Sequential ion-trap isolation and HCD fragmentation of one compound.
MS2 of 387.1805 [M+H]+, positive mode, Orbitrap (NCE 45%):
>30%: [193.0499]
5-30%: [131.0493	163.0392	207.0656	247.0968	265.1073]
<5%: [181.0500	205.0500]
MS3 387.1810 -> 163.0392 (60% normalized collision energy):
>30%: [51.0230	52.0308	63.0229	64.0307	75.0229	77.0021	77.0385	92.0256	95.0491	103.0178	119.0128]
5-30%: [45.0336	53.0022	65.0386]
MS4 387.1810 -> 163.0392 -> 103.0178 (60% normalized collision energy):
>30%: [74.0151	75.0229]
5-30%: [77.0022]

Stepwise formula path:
C22H27O6+ -(C13H20O3)-> C9H7O3+ -(C2H4O2)-> C7H3O+
formula	C22H26O6
class	Phenylpropanoids and polyketides > Flavonoids > Flavans
smiles	COc1cc(OC)c2c(c1CC(O)C(C)(C)O)OC(c1ccccc1)CC2=O
